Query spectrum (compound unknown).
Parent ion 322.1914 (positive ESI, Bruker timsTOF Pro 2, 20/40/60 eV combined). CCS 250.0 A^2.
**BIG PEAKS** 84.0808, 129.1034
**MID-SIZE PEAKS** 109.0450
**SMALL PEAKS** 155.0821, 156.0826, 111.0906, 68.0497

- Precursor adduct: [M+H]+
- Exact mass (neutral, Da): 321.1853
- Peak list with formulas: 129.1034 C6H13N2O+; 109.0450 C7H6F+; 84.0808 C5H10N+
- If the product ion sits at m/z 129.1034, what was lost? C11H12FNO
- Determine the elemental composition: C17H24FN3O2
- Rings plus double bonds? 7
- Groups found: lactam; urea; benzene ring; aryl fluoride
- Write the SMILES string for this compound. CC(C)(CNC(=O)NC1CCCCNC1=O)c1ccc(F)cc1
